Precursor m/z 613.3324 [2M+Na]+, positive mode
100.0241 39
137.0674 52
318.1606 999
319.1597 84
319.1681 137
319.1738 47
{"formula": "C15H25N3OS", "precursor_ion": "C30H50N6NaO2S2+", "fragments": "318.1606 C15H25N3NaOS+, 137.0674 C5H10N2NaO+", "rdbe": "5", "smiles": "N(CC(N)=O)(Cc1cnc(C2CCCC2)s1)C(C)(C)C", "instrument": "Bruker timsTOF Pro 2", "collision_energy": "60 eV", "ccs": "247.7"}
